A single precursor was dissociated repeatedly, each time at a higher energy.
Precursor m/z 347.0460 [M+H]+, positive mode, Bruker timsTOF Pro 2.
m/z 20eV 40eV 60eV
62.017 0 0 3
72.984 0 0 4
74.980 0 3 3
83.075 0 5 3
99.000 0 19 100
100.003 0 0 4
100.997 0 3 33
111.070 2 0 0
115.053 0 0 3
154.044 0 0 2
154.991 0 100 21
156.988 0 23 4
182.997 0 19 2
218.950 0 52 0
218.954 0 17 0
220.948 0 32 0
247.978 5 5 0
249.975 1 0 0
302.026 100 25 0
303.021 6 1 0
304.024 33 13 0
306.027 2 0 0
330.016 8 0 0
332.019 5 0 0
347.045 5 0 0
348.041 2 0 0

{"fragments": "302.026 C12H13ClNO4S+; 218.950 C7H4ClO4S+", "formula": "C13H15ClN2O5S", "smiles": "NC(=O)C1CCCN(S(=O)(=O)c2ccc(C(=O)O)cc2Cl)C1"}
